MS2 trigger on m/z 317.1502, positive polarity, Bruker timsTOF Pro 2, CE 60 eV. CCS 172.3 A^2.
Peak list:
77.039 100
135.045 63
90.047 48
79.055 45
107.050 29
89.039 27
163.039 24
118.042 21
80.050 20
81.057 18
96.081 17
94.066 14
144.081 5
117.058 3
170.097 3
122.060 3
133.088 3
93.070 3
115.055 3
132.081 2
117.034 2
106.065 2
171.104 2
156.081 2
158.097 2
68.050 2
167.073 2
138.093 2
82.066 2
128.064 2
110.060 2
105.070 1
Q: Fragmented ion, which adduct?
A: [M+H]+
Q: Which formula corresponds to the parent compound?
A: C17H20N2O4
Q: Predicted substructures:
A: carboxylic acid; amide; benzene ring
Q: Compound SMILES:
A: Cc1cc(C(=O)O)cc(C(=O)NC(C)Cc2c(C)noc2C)c1
